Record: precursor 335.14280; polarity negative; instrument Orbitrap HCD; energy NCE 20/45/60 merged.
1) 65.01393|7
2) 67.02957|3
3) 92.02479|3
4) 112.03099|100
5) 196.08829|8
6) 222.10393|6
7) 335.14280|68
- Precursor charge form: [M-H]-
- Which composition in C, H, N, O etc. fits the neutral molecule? C15H18F2N6O
- Which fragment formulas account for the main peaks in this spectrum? 112.03099 C4H3FN3-
- Which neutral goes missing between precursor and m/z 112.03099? C11H14FN3O
- Putative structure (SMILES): CC(C)c1nc(N2CCN(c3ncncc3F)CC2)[nH]c(=O)c1F
